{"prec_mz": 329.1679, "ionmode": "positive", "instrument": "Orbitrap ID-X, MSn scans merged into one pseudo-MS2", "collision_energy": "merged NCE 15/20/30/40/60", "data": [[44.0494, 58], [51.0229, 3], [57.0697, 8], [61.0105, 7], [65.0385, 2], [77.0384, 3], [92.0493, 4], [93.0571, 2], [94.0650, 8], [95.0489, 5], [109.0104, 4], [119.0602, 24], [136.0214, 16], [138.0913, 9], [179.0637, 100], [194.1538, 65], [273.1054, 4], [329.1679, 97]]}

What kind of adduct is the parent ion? [M+H]+
Which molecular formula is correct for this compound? C19H24N2OS
Peak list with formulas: 194.1538 C12H20NO+; 179.0637 C9H11N2S+; 44.0494 C2H6N+
What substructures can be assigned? aniline nitrogen; benzene ring
What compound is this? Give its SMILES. CC(C)(C)c1ccc(OCCNC(=S)Nc2ccccc2)cc1
